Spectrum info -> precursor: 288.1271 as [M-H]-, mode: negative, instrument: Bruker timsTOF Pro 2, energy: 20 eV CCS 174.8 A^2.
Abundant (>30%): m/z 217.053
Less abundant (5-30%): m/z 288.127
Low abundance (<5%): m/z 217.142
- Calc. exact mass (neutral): 289.1339
- Can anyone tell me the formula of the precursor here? C14H15FN5O-
- Fragment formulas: 217.053 C10H6FN4O-
- Provide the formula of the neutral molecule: C14H16FN5O
- Index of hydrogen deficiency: 9
- Which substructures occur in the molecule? urea, benzene ring, pyrrolidine, aryl fluoride
- Identify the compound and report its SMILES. c1cc(-c2n[nH]c(CNC(=O)N3CCCC3)n2)ccc1F
- State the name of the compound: N-{[3-(4-fluorophenyl)-1H-1,2,4-triazol-5-yl]methyl}pyrrolidine-1-carboxamide
